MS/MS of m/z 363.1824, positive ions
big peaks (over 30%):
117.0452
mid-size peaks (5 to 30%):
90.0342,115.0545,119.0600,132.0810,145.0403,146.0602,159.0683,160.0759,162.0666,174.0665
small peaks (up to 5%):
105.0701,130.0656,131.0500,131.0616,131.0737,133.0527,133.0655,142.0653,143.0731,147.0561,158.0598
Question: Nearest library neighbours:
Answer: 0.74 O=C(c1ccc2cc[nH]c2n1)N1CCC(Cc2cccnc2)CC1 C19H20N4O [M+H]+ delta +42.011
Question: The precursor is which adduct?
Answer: [M+H]+
Question: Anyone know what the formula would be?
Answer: C21H22N4O2
Question: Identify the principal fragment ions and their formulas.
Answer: 160.0759 C10H10NO+; 146.0602 C9H8NO+; 145.0403 C8H5N2O+; 117.0452 C7H5N2+; 115.0545 C9H7+
Question: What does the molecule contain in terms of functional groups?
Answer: amide, benzene ring, pyridine, indole
Question: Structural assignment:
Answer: CCCOc1ccc2[nH]cc(CCNC(=O)c3cncc4[nH]ccc34)c2c1
Question: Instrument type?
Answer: Bruker timsTOF Pro 2
Question: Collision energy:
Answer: 60 eV
Question: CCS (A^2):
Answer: 187.8
